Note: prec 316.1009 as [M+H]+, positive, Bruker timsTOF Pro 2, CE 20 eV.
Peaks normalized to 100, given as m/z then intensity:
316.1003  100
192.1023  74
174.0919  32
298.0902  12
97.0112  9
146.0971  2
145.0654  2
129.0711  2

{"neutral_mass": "315.0929", "neutral_losses": "H2O (water) to 298.0902", "formula": "C17H17NO3S", "groups": "carboxylic acid, amide, benzene ring, pyrrolidine, thiophene", "smiles": "O=C(O)C1CN(C(=O)Cc2ccsc2)CC1c1ccccc1"}
